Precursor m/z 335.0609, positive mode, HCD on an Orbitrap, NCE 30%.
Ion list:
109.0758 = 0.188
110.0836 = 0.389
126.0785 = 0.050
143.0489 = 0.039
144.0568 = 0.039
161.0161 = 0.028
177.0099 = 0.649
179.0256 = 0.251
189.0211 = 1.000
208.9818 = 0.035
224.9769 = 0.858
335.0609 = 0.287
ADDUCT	[M+H]+
FORMULA	C16H15ClN2O2S
SMILES	CCc1nc(C)cn1S(=O)(=O)c1ccc(Cl)c2ccccc12
